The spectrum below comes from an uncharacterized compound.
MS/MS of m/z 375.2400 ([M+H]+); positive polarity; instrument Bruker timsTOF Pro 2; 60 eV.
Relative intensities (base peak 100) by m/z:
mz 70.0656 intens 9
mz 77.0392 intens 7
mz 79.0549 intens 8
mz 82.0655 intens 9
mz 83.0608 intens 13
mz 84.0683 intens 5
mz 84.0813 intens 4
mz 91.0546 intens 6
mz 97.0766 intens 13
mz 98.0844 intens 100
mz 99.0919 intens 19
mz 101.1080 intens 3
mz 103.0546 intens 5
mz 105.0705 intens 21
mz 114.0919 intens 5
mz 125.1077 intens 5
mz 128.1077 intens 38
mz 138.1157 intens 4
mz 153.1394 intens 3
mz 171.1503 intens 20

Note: [M+H]+ assumed; M = 375.2400 - 1.0073 = 374.2327 Da.
10 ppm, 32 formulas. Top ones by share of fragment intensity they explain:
C20H30N4O3 +2.5 ppm, 100%
C25H30N2O -8.3 ppm, 100%
C16H26N10O +9.7 ppm, 100%
No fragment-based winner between C20H30N4O3 and C25H30N2O; C20H30N4O3 is assigned (+2.5 ppm, RDBE 8).
Assign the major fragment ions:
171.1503 C9H19N2O+, loss of C11H12N2O2
128.1077 C7H14NO+, loss of C13H17N3O2
105.0705 C8H9+, loss of C12H22N4O3
99.0919 C5H11N2+, loss of C15H20N2O3
98.0844 C5H10N2+, loss of C15H21N2O3
97.0766 C5H9N2+, loss of C15H22N2O3
83.0608 C4H7N2+, loss of C16H24N2O3
82.0655 C5H8N+, loss of C15H23N3O3
70.0656 C4H8N+, loss of C16H23N3O3
Structural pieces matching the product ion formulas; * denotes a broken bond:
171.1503 *CN1CCN(C(CC)CO)CC1
105.0705 *c1cc(C)cc(C)c1
99.0919 *CN1CCN(*)CC1
98.0844 *CN1CCN(*)CC1
Compound: 2-[4-({3-[(3,5-dimethylphenoxy)methyl]-1,2,4-oxadiazol-5-yl}methyl)piperazin-1-yl]butan-1-ol. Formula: C20H30N4O3. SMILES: CCC(CO)N1CCN(Cc2nc(COc3cc(C)cc(C)c3)no2)CC1.
